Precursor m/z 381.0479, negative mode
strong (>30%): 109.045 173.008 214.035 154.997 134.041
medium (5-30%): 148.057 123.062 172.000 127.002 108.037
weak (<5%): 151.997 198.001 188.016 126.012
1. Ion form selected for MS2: [M-H]-
2. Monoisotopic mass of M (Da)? 382.0554
3. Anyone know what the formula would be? C17H16ClFN2O3S
4. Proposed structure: Cc1cc(F)ccc1S(=O)(=O)NC1CCN(c2ccccc2Cl)C1=O
5. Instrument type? Bruker timsTOF Pro 2
6. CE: 60 eV
7. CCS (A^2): 184.3
